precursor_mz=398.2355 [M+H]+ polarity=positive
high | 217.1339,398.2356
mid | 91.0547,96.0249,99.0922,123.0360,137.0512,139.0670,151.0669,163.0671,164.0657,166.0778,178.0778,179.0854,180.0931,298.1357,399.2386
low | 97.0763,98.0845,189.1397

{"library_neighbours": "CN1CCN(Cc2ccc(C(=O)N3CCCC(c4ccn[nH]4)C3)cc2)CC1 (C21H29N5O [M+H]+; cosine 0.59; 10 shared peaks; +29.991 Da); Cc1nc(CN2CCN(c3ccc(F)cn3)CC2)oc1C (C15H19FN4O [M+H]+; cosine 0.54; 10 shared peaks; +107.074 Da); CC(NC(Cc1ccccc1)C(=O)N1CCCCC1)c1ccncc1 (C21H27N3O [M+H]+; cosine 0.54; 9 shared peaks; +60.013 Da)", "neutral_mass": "397.2278", "formula": "C22H28FN5O", "fragments": "217.1339 C13H17N2O+, 180.0931 C9H11FN3+, 178.0778 C9H9FN3+, 166.0778 C8H9FN3+, 151.0669 C8H8FN2+, 139.0670 C7H8FN2+, 137.0512 C7H6FN2+, 91.0547 C7H7+", "rdbe": "11", "smiles": "CN1CCN(Cc2ccc(C(=O)N3CCN(c4ccc(F)cn4)CC3)cc2)CC1", "instrument": "Bruker timsTOF Pro 2", "collision_energy": "20/40/60 eV combined", "ccs": "211.9"}
